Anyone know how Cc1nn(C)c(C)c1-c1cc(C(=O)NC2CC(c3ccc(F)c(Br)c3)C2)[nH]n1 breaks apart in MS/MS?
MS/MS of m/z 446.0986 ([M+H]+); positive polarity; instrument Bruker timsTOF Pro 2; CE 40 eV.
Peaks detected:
- >30%: 203.093
- 5-30%: 147.092; 148.068
- <5%: 132.068; 147.061; 148.091; 175.087; 446.100
Collision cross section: 215.5
